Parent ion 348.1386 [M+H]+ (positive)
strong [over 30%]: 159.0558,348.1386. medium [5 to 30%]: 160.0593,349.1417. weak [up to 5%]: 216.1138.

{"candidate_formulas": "C17H21N3O3S (+2.8 ppm), C12H27FNO5PS (-5.3 ppm), C19H19F2NO3 (-5.7 ppm), C9H20ClF2N7O3 (+8.4 ppm); 72 CHNOPSFCl formulas within 10 ppm", "formula": "C17H21N3O3S", "fragments": "159.0558 C9H7N2O+", "smiles": "Cc1nc(C(=O)N2CCCS(=O)(=O)CC2C2CC2)c2ccccn12", "instrument": "Bruker timsTOF Pro 2", "collision_energy": "20 eV"}
